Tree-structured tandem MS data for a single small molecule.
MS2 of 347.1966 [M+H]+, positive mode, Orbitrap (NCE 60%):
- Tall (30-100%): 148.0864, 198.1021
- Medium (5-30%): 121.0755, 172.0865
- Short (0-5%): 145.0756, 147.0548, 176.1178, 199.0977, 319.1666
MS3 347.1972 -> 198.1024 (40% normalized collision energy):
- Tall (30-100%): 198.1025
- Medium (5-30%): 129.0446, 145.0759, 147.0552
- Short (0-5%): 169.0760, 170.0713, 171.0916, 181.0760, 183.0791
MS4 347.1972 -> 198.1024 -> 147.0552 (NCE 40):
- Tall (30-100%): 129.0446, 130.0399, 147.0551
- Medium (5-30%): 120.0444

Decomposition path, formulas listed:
C20H23N6+ -(C8H11N3)-> C12H12N3+
Empirical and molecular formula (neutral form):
C20H22N6
Structure, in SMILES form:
c1ccc2nc(N3CCN(c4cc(C5CCC5)ncn4)CC3)cnc2c1
